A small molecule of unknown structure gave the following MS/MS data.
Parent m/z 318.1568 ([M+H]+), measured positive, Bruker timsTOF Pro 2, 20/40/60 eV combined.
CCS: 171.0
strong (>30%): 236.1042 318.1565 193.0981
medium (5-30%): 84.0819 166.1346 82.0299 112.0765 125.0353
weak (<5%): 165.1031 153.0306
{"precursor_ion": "C15H20N5O3+", "fragments": "236.1042 C11H14N3O3+, 166.1346 C9H16N3+, 125.0353 C5H5N2O2+, 112.0765 C6H10NO+, 84.0819 C5H10N+, 82.0299 C4H4NO+", "formula": "C15H19N5O3", "smiles": "Cc1cnn(CC2CCCN2C(=O)Cn2ccc(=O)[nH]c2=O)c1", "name": "1-(2-{2-[(4-methyl-1H-pyrazol-1-yl)methyl]pyrrolidin-1-yl}-2-oxoethyl)-1,2,3,4-tetrahydropyrimidine-2,4-dione"}
